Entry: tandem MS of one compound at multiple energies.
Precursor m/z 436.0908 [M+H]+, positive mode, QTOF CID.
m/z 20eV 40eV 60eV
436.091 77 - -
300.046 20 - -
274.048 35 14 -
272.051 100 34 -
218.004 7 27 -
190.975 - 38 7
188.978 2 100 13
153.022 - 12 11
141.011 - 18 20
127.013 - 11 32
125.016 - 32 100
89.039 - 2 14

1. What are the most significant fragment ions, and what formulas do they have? 218.004 C8H9ClNO2S+; 125.016 C7H6Cl+; 89.039 C7H5+
2. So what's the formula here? C20H19ClFN3O3S
3. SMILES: Cc1ccc(S(=O)(=O)N2CCCC(c3nc(-c4ccc(F)cc4)no3)C2)c(Cl)c1
4. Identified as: 1-(2-chloro-4-methylbenzenesulfonyl)-3-[3-(4-fluorophenyl)-1,2,4-oxadiazol-5-yl]piperidine
